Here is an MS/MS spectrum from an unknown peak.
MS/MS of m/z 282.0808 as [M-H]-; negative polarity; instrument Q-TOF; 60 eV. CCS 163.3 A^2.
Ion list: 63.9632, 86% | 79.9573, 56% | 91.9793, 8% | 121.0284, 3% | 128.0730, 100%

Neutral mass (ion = [M-H]-): 282.0808 + 1.0073 = 283.0881 Da.
Accurate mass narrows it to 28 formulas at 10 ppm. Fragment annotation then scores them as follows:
C13H17NO4S +0.9 ppm, 100%
C10H18FNO5S -3.2 ppm, 99%
C8H18ClN5O2S +3.9 ppm, 78%
C7H18N5O3PS +4.5 ppm, 100%
Rather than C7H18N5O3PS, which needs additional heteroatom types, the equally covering C13H17NO4S is selected (+0.9 ppm, RDBE 6).
Product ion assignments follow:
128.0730 C6H10NO2-, loss of C7H6O2S
91.9793 CH2NO2S-, loss of C12H14O2
79.9573 O3S-, loss of C13H16NO
63.9632 O2S-, loss of C13H16NO2
Output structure O=C(O)C1CCN(S(=O)(=O)Cc2ccccc2)CC1, formula C13H17NO4S.
